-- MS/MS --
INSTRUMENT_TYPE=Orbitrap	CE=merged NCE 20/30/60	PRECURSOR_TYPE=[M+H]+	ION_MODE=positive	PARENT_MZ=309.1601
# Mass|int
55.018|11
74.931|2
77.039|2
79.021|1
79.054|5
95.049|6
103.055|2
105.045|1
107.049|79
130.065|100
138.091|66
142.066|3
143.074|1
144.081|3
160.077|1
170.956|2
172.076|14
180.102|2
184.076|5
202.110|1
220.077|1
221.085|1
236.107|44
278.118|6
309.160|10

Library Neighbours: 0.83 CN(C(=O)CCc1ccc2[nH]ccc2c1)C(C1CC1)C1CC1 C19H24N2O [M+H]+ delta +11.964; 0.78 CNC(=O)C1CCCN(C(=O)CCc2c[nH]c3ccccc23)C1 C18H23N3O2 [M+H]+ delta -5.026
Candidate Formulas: C12H20N8S (-1.1 ppm), C19H20N2O2 (+1.1 ppm), C13H26Cl2N4 (-2.0 ppm), C17H25O3P (-4.2 ppm), C9H21FN8OS (-4.8 ppm); 15 CHNOPSFCl formulas within 5 ppm
Formula: C19H20N2O2
Fragments: 172.076 C11H10NO+; 138.091 C8H12NO+; 130.065 C9H8N+; 107.049 C7H7O+; 55.018 C3H3O+
Smiles: CN(Cc1cccc(O)c1)C(=O)CCc1c[nH]c2ccccc12
